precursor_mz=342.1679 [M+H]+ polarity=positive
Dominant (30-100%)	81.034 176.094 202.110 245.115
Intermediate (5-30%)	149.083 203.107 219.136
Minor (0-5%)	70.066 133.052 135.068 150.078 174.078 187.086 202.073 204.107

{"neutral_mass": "341.1600", "formula": "C16H19N7O2", "smiles": "c1ccc(CNC(=O)N2CCN(c3ncnc4c3cnn4C)CC2)o1", "instrument": "Bruker timsTOF Pro 2", "collision_energy": "40 eV", "ccs": "169.1"}
